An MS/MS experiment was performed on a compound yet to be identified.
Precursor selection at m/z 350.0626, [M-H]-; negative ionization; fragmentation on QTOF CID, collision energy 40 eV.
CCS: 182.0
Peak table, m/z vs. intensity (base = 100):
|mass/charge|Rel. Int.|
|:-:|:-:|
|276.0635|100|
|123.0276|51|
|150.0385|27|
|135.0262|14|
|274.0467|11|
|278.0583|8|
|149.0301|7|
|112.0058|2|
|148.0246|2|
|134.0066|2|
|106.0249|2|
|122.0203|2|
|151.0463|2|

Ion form [M-H]-; neutral M computed as 350.0626 + 1.0073 = 351.0699.
110 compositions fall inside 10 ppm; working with C17H18ClNO3S (+0.8 ppm; RDBE 9).
Subformula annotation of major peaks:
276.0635 C15H15ClNS-, loss of C2H2O3
274.0467 C15H13ClNS-, loss of C2H4O3
150.0385 C8H8NS-, loss of C9H9ClO3
149.0301 C8H7NS-, loss of C9H10ClO3
135.0262 C8H7S-, loss of C9H10ClNO3
123.0276 C7H7S-, loss of C10H10ClNO3
Bond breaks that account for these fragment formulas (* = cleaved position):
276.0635 *c1ccc(Cl)c(CN2CC(*)C(c3ccsc3)C2)c1
274.0467 *c1ccc(Cl)c(CN2CC(*)C(c3ccsc3)C2)c1
150.0385 *C1CN(*)CC1c1ccsc1
149.0301 *C1CN(*)CC1c1ccsc1
Identification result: 4-chloro-3-{[(3S,4R)-3-(hydroxymethyl)-4-(thiophen-3-yl)pyrrolidin-1-yl]methyl}benzoic acid (C17H18ClNO3S) with SMILES O=C(O)c1ccc(Cl)c(CN2CC(CO)C(c3ccsc3)C2)c1.
